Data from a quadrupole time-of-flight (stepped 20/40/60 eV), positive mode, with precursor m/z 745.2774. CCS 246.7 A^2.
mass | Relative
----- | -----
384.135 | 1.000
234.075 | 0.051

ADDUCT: [2M+Na]+
NEUTRAL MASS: 361.1438
FORMULA: C18H20FN3O4
